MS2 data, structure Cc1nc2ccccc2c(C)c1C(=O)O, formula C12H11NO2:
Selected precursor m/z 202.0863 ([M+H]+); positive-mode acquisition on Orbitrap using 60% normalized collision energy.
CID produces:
129.0697 100
128.0619 66
156.0806 41 C11H10N+
184.0756 16 C12H10NO+
154.0650 13 C11H8N+
158.0964 12 C11H12N+
115.0541 11
145.0647 11
